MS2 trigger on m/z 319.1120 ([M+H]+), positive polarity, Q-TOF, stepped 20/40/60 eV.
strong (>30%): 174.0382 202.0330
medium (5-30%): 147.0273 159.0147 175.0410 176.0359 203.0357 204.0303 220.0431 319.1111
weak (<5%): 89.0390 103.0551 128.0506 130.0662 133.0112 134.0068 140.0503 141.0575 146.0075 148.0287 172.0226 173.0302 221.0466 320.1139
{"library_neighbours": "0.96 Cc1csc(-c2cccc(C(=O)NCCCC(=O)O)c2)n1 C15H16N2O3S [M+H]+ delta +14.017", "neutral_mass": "318.1038", "formula": "C16H18N2O3S", "groups": "carboxylic acid; amide; benzene ring; thiazole", "smiles": "CCCN(CC(=O)O)C(=O)c1cccc(-c2nc(C)cs2)c1", "name": "2-{1-[3-(4-methyl-1,3-thiazol-2-yl)phenyl]-N-propylformamido}acetic acid"}
